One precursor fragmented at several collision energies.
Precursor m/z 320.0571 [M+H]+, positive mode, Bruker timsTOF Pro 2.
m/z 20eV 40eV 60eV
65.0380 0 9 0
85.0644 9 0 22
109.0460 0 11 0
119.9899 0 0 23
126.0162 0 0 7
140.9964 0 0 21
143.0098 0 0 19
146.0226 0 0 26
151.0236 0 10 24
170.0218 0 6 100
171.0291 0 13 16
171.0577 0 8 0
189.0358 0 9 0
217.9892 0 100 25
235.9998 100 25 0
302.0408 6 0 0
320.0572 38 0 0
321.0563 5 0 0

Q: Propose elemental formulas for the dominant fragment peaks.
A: 217.9892 C8H3F3NOS+; 170.0218 C8H3F3N+; 143.0098 C7H2F3+; 119.9899 C6H2NS+; 85.0644 C5H9O+
Q: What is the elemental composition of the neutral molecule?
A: C13H12F3NO3S
Q: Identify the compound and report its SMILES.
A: N#Cc1ccc(S(=O)(=O)CC2CCCO2)cc1C(F)(F)F
